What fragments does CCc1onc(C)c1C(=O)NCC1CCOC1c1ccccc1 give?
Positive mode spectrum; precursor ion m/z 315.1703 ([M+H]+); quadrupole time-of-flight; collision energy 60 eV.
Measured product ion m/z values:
Strong [above 30% of base peak]: m/z 128.063 [C10H8+] 82.030 [C4H4NO+]
Medium [5-30%]: m/z 115.055 [C9H7+] 91.056 [C7H7+] 127.055 [C10H7+] 138.056 [C7H8NO2+] 155.061 116.050 141.072 [C11H9+] 117.071 [C9H9+]
Weak [below 5%]: m/z 143.061 182.084 129.045 142.079 [C11H10+] 143.087 [C11H11+] 77.041 [C6H5+]
